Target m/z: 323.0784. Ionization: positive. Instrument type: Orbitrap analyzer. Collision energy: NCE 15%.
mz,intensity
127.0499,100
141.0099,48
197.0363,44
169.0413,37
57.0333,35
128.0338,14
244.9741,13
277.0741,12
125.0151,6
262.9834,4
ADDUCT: [M+H]+
NEUTRAL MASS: 322.0720
PRECURSOR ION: C15H16ClN2O4+
NEUTRAL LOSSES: CH2O2 (formic acid (or H2O + CO)) to 277.0741
DIAGNOSTIC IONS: 125.0151 = chlorobenzyl
FORMULA: C15H15ClN2O4
RDBE: 9
SMILES: CCC(NC(=O)c1ncoc1C)(C(=O)O)c1ccc(Cl)cc1
